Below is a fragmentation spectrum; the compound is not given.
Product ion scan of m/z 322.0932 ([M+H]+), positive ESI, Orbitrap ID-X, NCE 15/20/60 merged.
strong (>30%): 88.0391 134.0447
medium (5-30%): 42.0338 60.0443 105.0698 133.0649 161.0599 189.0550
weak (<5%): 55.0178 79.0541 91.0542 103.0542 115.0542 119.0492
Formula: C15H15NO7
Smiles: Cc1cc(=O)oc2c(CN(CC(=O)O)CC(=O)O)c(O)ccc12
Name: Calcein Blue
